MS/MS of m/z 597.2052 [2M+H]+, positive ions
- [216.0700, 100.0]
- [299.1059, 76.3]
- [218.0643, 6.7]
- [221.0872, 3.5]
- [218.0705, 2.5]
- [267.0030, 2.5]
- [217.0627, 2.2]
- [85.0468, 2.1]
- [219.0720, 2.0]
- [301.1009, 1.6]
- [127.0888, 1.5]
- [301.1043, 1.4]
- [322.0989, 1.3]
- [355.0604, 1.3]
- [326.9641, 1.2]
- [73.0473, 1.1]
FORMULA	C13H18N2O4S
SMILES	O=S(C)(=O)c1ccc(OCCNC(=O)NC2CC2)cc1
INSTRUMENT	Bruker timsTOF Pro 2
COLLISION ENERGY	40 eV
CCS	223.8
